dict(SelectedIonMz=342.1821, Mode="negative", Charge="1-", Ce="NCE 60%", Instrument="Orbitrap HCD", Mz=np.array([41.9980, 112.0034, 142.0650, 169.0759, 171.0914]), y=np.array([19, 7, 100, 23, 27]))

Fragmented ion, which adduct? [M-H]-. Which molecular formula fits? C19H25N3O3. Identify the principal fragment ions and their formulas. 112.0034 C4H2NO3-, 41.9980 CNO-. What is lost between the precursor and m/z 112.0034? C15H22N2. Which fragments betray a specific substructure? 41.9980 = cyanate. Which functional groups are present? ester; methoxy; urea; benzene ring; indole. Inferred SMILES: COC(=O)C(CC(C)C)NC(=O)N1CCc2c([nH]c3ccccc23)C1.
